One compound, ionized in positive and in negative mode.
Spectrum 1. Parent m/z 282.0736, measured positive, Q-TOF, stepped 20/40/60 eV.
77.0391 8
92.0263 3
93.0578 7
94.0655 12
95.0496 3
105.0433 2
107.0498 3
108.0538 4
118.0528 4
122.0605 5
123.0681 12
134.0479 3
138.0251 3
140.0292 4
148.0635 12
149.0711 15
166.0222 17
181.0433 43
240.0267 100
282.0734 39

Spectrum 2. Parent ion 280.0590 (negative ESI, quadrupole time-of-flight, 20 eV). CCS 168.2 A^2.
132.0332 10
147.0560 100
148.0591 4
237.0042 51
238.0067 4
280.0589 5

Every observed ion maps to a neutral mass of 281.0663 from 282.0736 as [M+H]+; 281.0663 from 280.0590 as [M-H]-.
FORMULA	C12H15N3OS2
FRAGMENTS	from the [M+H]+ precursor, 240.0267 C9H10N3OS2+; 123.0681 C7H9NO+; 94.0655 C6H8N+; 93.0578 C6H7N+; 77.0391 C6H5+
SMILES	c1(Nc2cccc(OC)c2)nnc(SC(C)C)s1
